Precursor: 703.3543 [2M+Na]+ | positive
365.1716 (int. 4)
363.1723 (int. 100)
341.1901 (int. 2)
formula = C17H28N2O3S
instrument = Bruker timsTOF Pro 2
collision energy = 40 eV
ccs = 252.3
